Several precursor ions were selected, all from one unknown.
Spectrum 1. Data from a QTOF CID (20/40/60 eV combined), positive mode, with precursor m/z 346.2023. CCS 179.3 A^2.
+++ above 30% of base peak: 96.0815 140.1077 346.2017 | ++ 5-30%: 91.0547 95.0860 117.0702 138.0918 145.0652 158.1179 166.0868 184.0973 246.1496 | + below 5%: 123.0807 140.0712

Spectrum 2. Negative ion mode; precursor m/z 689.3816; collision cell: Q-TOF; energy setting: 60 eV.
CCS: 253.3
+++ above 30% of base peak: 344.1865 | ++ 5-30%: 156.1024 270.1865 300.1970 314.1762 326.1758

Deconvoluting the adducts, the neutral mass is 345.1950 from 346.2023 as [M+H]+, 345.1944 from 689.3816 as [2M-H]-.
{"formula": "C20H27NO4", "fragments": "from the [2M-H]- precursor, 344.1865 C20H26NO4-, 326.1758 C20H24NO3-, 314.1762 C19H24NO3-, 270.1865 C18H24NO-, 156.1024 C8H14NO2-", "smiles": "O=C(O)CCC1CCCN(C(=O)C2CCCOC2c2ccccc2)C1", "name": "3-[1-(2-phenyloxane-3-carbonyl)piperidin-3-yl]propanoic acid"}
